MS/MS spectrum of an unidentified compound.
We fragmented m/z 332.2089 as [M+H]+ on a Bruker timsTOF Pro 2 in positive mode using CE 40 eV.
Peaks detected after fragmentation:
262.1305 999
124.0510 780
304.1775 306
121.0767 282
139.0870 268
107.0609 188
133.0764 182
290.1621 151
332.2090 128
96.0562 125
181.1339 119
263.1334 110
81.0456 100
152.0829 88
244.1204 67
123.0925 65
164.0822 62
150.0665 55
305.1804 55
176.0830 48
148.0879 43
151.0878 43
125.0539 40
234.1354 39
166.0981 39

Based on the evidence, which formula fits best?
C17H25N5O2
Give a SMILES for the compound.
CCOc1cncc(N2CC(CO)C(c3cnn(C(C)C)c3)C2)n1
